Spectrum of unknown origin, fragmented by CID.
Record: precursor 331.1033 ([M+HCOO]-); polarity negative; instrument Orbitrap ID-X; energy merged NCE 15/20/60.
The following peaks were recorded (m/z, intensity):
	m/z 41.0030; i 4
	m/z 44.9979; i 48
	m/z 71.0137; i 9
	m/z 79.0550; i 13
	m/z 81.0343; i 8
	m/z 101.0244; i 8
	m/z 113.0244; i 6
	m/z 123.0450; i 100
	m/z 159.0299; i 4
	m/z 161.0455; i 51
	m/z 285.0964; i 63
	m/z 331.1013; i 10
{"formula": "C13H18O7", "name": "Orcinol glucoside", "smiles": "Cc1cc(O)cc(OC2OC(CO)C(O)C(O)C2O)c1", "main_family": "Hypoxidaceae"}
